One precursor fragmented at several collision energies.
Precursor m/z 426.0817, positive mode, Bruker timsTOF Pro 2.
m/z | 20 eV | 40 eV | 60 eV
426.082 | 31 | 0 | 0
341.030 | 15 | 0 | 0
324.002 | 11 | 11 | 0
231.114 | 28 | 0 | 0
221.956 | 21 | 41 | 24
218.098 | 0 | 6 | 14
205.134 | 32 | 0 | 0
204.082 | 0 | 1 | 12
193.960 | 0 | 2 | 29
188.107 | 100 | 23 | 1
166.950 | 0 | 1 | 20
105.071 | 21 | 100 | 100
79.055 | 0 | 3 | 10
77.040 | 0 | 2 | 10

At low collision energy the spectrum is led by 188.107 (C12H14NO+); at high energy, 105.071 (C8H9+) takes over.
1. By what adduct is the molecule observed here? [M+H]+
2. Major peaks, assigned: 341.030 C17H14BrN2O+, 324.002 C17H11BrNO+, 231.114 C13H15N2O2+, 221.956 C9H5BrNO+, 205.134 C12H17N2O+, 193.960 C8H5BrN+, 188.107 C12H14NO+, 105.071 C8H9+
3. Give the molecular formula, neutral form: C21H20BrN3O2
4. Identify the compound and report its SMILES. O=C(NCc1cccc(CN2CCCC2=O)c1)c1cc2cc(Br)ccc2[nH]1
